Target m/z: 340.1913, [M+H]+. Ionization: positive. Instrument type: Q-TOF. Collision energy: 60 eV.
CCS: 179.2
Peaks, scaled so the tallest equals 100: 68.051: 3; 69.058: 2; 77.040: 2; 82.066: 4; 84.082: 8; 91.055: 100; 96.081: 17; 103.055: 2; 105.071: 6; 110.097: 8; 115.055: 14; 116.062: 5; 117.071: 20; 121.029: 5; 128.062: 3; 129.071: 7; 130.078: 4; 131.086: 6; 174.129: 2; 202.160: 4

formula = C21H25NO3
name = 2-[2-(4-benzylpiperidin-1-yl)ethoxy]benzoic acid
smiles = C1CN(CCOc2ccccc2C(=O)O)CCC1Cc1ccccc1
